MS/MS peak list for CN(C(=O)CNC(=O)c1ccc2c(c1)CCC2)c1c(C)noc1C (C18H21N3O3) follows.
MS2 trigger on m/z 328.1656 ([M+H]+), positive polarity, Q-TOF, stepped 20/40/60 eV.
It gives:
m/z | intensidad
----- | -----
145.065 | 100
117.070 | 26
115.055 | 21
202.087 | 15
91.054 | 9
174.092 | 2
127.086 | 2
